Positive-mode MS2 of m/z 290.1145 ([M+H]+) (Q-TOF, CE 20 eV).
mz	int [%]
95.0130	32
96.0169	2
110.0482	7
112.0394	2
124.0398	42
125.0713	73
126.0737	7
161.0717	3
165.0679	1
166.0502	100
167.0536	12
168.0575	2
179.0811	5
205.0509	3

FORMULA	C14H15N3O4
SMILES	COc1ncccc1NC(=O)CCNC(=O)c1ccoc1
